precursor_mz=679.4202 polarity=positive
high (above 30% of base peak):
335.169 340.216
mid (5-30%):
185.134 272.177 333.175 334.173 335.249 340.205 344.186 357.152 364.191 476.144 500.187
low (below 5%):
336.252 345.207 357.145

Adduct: [2M+H]+
Formula: C19H25N5O
Groups: amide; tertiary amine; benzene ring; piperazine; imidazole
Smiles: O=C(CN1CCN(CCn2ccnc2)CC1)N1CCc2ccccc21
Instrument: Bruker timsTOF Pro 2
Collision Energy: stepped 20/40/60 eV
Ccs: 244.8
